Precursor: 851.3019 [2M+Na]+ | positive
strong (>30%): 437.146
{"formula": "C23H21F3N2O2", "rdbe": "13", "instrument": "Bruker timsTOF Pro 2", "collision_energy": "40 eV", "ccs": "276.7"}
